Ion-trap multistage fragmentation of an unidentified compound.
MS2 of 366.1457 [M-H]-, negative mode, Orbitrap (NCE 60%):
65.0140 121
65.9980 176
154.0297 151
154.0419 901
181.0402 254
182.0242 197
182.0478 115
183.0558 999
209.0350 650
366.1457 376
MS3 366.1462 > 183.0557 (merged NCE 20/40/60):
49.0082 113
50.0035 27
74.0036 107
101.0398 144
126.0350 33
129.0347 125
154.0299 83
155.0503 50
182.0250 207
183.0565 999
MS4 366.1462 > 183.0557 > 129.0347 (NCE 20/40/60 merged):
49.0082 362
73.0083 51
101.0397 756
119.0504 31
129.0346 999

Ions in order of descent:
C20H20N3O4- -(C9H13NO3)-> C11H7N2O- -(C2H2N2)-> C9H5O-
Suggest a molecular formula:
C20H21N3O4
Please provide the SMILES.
O=C(c1cn[nH]c1-c1cc2ccccc2o1)N1CCOC2(CCCOC2)C1
